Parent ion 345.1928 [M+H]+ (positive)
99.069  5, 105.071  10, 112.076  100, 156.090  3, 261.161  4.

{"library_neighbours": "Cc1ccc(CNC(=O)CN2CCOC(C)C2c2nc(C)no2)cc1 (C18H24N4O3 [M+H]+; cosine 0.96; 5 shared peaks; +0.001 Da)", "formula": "C18H24N4O3", "precursor_ion": "C18H25N4O3+", "smiles": "Cc1noc(C2C(C)OCCN2CC(=O)NCc2ccccc2C)n1", "instrument": "Bruker timsTOF Pro 2", "collision_energy": "40 eV", "ccs": "183.4"}
